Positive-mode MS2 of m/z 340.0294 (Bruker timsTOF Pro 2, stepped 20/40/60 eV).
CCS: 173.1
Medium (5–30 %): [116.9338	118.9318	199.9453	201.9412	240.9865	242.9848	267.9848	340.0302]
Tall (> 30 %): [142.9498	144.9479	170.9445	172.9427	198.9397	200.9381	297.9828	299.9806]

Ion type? [M+H]+. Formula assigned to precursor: C13H15BrN3O3+. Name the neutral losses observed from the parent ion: C3H6 (propene) to 297.9828. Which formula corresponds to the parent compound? C13H14BrN3O3. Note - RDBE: 8. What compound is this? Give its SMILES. Cc1nonc1NC(=O)c1cc(Br)cc(OC(C)C)c1. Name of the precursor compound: 3-bromo-N-(4-methyl-1,2,5-oxadiazol-3-yl)-5-(propan-2-yloxy)benzamide.
